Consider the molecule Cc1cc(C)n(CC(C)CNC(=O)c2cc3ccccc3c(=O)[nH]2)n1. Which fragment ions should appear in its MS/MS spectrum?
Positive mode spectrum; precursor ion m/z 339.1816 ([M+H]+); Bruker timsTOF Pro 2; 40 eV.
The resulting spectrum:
{172.040, 100} C10H6NO2+ | {144.045, 60} C9H6NO+ | {151.124, 27} C9H15N2+ | {171.056, 25} C10H7N2O+ | {243.114, 18} C14H15N2O2+ | {201.066, 18} C11H9N2O2+ | {109.076, 3} C6H9N2+ | {89.038, 2}
CCS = 184.6
